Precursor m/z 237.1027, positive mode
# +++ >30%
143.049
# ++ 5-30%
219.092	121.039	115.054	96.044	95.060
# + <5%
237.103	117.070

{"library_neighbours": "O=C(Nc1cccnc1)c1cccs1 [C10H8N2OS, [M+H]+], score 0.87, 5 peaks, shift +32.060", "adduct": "[M+H]+", "formula": "C15H12N2O", "fragments": "143.049 C10H7O+; 115.054 C9H7+; 95.060 C5H7N2+", "smiles": "C1c2ccccc2CC12C(=O)N=C1C=CC=CN12", "instrument": "Orbitrap ID-X", "collision_energy": "NCE 45%"}
